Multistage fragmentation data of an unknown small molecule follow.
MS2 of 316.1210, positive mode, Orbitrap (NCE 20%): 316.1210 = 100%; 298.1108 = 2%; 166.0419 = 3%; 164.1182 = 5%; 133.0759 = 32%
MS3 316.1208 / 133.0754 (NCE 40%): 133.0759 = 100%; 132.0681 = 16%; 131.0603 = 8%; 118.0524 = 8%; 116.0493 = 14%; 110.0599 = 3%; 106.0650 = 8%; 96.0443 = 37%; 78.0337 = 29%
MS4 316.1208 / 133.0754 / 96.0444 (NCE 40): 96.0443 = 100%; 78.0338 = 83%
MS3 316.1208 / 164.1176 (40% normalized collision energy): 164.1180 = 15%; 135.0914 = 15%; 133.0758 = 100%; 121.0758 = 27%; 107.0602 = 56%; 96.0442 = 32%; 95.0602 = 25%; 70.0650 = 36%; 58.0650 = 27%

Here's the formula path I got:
C17H19ClN3O+, minus C9H10ClNO gives C8H9N2+
C17H19ClN3O+, minus C8H5ClO gives C9H14N3+
Ion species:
[M+H]+
State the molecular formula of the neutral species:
C17H18ClN3O
Propose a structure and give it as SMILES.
CN(C(=O)Cc1ccccc1Cl)C1CN(c2ccccn2)C1
